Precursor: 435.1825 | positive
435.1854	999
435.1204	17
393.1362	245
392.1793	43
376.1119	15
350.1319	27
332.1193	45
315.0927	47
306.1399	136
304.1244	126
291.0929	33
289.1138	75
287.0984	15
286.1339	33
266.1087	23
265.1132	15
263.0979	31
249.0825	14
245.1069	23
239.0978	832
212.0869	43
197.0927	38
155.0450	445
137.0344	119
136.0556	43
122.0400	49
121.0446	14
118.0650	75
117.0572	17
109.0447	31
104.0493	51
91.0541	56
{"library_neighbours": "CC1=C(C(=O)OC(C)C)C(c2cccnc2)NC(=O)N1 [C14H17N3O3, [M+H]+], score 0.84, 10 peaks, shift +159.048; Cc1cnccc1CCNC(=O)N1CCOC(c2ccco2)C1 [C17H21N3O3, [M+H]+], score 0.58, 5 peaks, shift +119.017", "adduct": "[M+H]+", "formula": "C24H23FN4O3", "neutral_losses": "C3H6 (propene) to 393.1362", "smiles": "CC1=C(C(=O)OC(C)C)C(c2cn(-c3ccccc3)nc2-c2ccc(F)cc2)NC(=O)N1", "instrument": "Orbitrap ID-X", "collision_energy": "merged NCE 20/45/60"}
